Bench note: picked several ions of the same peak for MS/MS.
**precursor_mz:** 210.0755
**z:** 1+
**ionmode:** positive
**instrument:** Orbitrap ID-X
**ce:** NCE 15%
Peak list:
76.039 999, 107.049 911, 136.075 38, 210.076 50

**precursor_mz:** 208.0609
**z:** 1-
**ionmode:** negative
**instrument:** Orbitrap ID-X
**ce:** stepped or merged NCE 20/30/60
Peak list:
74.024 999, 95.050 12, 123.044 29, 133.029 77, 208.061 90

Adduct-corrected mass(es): 209.0682 from 210.0755 as [M+H]+, 209.0682 from 208.0609 as [M-H]-.
FORMULA	C10H11NO4
FRAGMENTS	from the [M-H]- precursor, 133.029 C8H5O2-; 74.024 C2H4NO2-
CLASS	Carboxylic acids and derivatives
NAME	4-Hydroxyphenylacetylglycine
SMILES	O=C(O)CNC(=O)Cc1ccc(O)cc1
